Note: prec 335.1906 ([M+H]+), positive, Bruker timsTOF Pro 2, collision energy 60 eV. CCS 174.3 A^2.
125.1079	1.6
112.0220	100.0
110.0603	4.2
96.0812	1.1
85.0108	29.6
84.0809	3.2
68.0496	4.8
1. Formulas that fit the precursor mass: C17H26N4OS (+1.8 ppm), C14H24F6N2 (-3.1 ppm), C13H26N4O6 (-5.7 ppm), C19H24F2N2O (-7.0 ppm), C17H31FOS2 (+9.8 ppm); 29 CHNOPSFCl formulas within 10 ppm
2. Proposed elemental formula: C17H26N4OS
3. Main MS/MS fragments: 112.0220 C5H6NS+; 110.0603 C6H8NO+; 84.0809 C5H10N+; 68.0496 C4H6N+
4. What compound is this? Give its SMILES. Cc1ncsc1CN(C)CC1CCN(Cc2c(C)noc2C)C1
